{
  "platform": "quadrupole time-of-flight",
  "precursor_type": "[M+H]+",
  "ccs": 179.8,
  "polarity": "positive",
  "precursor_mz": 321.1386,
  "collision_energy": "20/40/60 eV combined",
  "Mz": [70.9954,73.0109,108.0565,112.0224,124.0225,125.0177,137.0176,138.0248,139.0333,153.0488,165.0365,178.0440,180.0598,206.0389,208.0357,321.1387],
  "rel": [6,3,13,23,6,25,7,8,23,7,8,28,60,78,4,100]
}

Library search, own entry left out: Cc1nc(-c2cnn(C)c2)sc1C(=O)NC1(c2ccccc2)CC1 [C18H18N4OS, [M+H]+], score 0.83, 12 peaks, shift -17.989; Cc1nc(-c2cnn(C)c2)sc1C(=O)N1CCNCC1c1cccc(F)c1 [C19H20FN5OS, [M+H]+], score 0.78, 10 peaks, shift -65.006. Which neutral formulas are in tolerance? C15H20N4O2S (+2.0 ppm), C14H22ClFN2O3 (+3.2 ppm), C10H20F4N4OS (+6.0 ppm); 47 CHNOPSFCl formulas within 10 ppm. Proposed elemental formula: C15H20N4O2S. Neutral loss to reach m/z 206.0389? C6H13NO. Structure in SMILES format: O1CCCC1CCNC(=O)c1sc(-c2cnn(C)c2)nc1C.
